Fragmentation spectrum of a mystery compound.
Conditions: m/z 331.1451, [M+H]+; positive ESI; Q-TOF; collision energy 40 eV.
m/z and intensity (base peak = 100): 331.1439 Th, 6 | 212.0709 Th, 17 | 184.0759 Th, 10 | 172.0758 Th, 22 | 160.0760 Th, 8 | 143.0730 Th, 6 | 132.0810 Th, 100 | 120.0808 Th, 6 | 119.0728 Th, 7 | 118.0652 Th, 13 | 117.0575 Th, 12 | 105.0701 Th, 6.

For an [M+H]+ ion, the uncharged species has mass 331.1451 - 1.0073 = 330.1378 Da.
Note: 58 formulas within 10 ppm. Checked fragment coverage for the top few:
C15H24Cl2N4 +0.1 ppm, 97%
C18H19FN2O3 -0.4 ppm, 100%
C11H19FN8OS -2.5 ppm, 100%
C21H18N2O2 +3.0 ppm, 100%
C11H16F2N8O2 +4.2 ppm, 100%
Tie-break: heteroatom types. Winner C21H18N2O2 (+3.0 ppm, RDBE 14); runner-up C18H19FN2O3 needs more element kinds.
Formulas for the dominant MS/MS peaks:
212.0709 C13H10NO2+, loss of C8H9N
184.0759 C12H10NO+, loss of C9H9NO
172.0758 C11H10NO+, loss of C10H9NO
160.0760 C10H10NO+, loss of C11H9NO
143.0730 C10H9N+, loss of C11H10NO2
132.0810 C9H10N+, loss of C12H9NO2
119.0728 C8H9N+, loss of C13H10NO2
118.0652 C8H8N+, loss of C13H11NO2
117.0575 C8H7N+, loss of C13H12NO2
Substructure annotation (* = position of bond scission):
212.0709 *C(=O)COc1ccc(-c2ccccc2)nc1
184.0759 *COc1ccc(-c2ccccc2)nc1
172.0758 *Oc1ccc(-c2ccccc2)nc1
160.0760 *CC(=O)N1CCc2ccccc21
Formula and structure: C21H18N2O2; O=C(COc1ccc(-c2ccccc2)nc1)N1CCc2ccccc21
